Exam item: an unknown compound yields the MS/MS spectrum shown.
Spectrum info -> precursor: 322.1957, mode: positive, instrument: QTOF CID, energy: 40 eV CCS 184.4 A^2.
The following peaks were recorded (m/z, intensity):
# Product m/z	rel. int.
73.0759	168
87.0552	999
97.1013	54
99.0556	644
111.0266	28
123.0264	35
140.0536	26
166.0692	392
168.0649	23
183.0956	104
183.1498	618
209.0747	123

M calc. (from [M+H]+): 322.1957 - 1.0073 = 321.1884 Da
20 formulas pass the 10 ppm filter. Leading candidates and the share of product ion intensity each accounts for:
C14H28FN3O2S -0.6 ppm, 82%
C17H27N3OS +2.9 ppm, 99%
C14H25F2N3O3 +6.3 ppm, 81%
C14H31N3OS2 -7.6 ppm, 78%
C14H23N7O2 -9.0 ppm, 78%
Record: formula C17H27N3OS; mass accuracy +2.9 ppm; RDBE 6; chosen by fragment support.
Here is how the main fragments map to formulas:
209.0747 C10H13N2OS+, loss of C7H15N
183.1498 C10H19N2O+, loss of C7H9NS
183.0956 C9H15N2S+, loss of C8H13NO
166.0692 C9H12NS+, loss of C8H16N2O
123.0264 C7H7S+, loss of C10H21N3O
99.0556 C4H7N2O+, loss of C13H21NS
97.1013 C7H13+, loss of C10H15N3OS
87.0552 C3H7N2O+, loss of C14H21NS
73.0759 C3H9N2+, loss of C14H19NOS
So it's CC1CCC(NC(=O)NCCN2CCc3sccc3C2)CC1, which fits C17H27N3OS.
